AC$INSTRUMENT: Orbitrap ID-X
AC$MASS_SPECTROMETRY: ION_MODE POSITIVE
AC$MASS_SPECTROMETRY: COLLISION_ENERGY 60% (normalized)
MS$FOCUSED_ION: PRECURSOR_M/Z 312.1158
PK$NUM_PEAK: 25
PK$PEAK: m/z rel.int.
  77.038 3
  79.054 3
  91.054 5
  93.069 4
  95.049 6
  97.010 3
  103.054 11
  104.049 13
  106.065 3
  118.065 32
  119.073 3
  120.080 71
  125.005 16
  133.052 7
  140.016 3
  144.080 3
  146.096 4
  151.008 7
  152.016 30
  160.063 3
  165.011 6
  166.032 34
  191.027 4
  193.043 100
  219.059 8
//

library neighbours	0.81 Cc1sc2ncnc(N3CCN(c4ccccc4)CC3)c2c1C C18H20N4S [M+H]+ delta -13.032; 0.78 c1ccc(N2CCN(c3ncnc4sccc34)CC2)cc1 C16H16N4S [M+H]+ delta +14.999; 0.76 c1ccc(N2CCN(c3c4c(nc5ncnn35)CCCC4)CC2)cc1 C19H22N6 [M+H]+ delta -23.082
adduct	[M+H]+
formula	C17H17N3OS
name	2-(4-phenylpiperazin-1-yl)benzo[d]thiazol-6-ol
smiles	Oc1ccc2nc(N3CCN(c4ccccc4)CC3)sc2c1
